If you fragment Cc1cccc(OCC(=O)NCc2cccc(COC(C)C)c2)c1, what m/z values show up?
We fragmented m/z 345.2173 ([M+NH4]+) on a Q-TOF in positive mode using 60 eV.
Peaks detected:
m_z <- c(77.0386, 79.0540, 89.0386, 91.0546, 107.0495, 117.0331, 135.0445, 163.0393, 175.0404)
h <- c(28, 18, 7, 6, 94, 4, 100, 55, 3)
ion <- c("C6H5+", "C6H7+", "C7H5+", "C7H7+", "C7H7O+", "C8H5O+", "C8H7O2+", NA, "C10H7O3+")
